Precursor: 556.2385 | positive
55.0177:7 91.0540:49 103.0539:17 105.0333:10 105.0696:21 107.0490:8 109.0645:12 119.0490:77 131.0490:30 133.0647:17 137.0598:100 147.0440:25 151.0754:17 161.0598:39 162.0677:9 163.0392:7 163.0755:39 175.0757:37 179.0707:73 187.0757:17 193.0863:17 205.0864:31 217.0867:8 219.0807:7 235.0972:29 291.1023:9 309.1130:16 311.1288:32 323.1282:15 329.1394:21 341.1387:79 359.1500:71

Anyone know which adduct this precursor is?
[M+NH4]+
Which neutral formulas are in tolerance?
C26H34O12 (-0.7 ppm), C24H40Cl2F4O2S (-2.9 ppm), C20H38ClF2N2O8P (+4.5 ppm); 233 CHNOPSFCl formulas within 5 ppm
Elemental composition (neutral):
C26H34O12
Which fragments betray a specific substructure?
91.0540 = benzyl/tropylium
Chemical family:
Organooxygen compounds / Carbohydrates and carbohydrate conjugates
Structure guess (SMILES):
COc1ccc(C(OC2OC(CO)C(O)C(O)C2O)C(CO)Oc2ccc(C=CCO)cc2OC)cc1O
Instrument:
Orbitrap ID-X
Energy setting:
merged NCE 15/20/60
